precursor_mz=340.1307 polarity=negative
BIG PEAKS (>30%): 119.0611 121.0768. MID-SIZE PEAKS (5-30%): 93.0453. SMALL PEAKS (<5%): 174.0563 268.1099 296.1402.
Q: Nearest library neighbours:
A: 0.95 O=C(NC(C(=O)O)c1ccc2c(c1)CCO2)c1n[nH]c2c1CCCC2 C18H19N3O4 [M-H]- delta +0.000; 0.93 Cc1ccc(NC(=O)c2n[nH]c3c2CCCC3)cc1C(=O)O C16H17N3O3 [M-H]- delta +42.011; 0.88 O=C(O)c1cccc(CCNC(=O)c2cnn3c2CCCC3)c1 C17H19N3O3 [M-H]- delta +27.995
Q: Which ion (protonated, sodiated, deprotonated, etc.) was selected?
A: [M-H]-
Q: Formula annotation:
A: C18H19N3O4
Q: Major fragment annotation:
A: 121.0768 C7H9N2-; 119.0611 C7H7N2-; 93.0453 C5H5N2-
Q: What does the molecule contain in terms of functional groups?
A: carboxylic acid, amide, benzene ring, pyrazole
Q: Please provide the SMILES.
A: O=C(NC(C(=O)O)c1ccc2c(c1)CCO2)c1cnn2c1CCCC2
Q: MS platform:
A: Bruker timsTOF Pro 2
Q: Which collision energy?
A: 40 eV
Q: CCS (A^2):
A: 205.8
